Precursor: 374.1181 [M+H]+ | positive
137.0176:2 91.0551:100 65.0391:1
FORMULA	C18H19N3O4S
SMILES	COCCN(Cc1ccccc1)C(=O)Cn1nc(-c2cccs2)oc1=O
INSTRUMENT	Bruker timsTOF Pro 2
COLLISION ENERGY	40 eV
CCS	187.1
